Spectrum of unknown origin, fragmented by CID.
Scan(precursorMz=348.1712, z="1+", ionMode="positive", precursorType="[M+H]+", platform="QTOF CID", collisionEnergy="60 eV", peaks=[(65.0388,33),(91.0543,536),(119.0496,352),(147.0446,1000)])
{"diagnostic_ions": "91.0543 = benzyl/tropylium", "formula": "C21H21N3O2", "groups": "amide, aniline nitrogen, nitrile, benzene ring", "smiles": "N#Cc1ccccc1N1CCCN(C(=O)c2ccc3c(c2)CCO3)CC1", "name": "2-[4-(2,3-dihydro-1-benzofuran-5-carbonyl)-1,4-diazepan-1-yl]benzonitrile"}
